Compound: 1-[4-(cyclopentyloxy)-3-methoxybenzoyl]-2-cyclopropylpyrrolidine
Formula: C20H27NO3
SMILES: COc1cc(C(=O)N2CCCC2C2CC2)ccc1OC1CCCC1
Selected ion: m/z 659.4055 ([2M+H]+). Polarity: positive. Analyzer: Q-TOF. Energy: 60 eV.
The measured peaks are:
strong (>30%): 151.040 262.144
medium (5-30%): 330.207 112.112
weak (<5%): 219.102 95.086 138.092
CCS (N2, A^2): 264.5
